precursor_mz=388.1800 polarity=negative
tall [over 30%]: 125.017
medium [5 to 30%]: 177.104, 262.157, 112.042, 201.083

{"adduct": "[M-H]-", "formula": "C21H28ClN3O2", "fragments": "177.104 C10H13N2O-; 125.017 C7H6Cl-", "smiles": "CCc1nn(C)c(CC)c1CC(=O)NC1(Cc2ccc(Cl)cc2)CCOC1", "instrument": "Bruker timsTOF Pro 2", "collision_energy": "40 eV", "ccs": "189.9"}
